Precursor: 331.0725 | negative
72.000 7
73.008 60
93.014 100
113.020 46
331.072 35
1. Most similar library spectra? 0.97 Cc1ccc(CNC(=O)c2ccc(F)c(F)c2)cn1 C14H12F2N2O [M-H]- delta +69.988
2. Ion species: [M-H]-
3. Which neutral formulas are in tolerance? C19H12N2O4 (+0.2 ppm), C17H14F2N2OS (+0.9 ppm), C7H15F3N8S2 (-4.6 ppm), C17H17O5P (-4.8 ppm); 47 CHNOPSFCl formulas within 5 ppm
4. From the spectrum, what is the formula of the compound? C17H14F2N2OS
5. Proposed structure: Fc1cccc(F)c1C(=O)Nc1sc2c(c1C#N)CC(C)CC2
6. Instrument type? Orbitrap ID-X, MSn scans merged into one pseudo-MS2
7. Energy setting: merged NCE 20/40/45/60
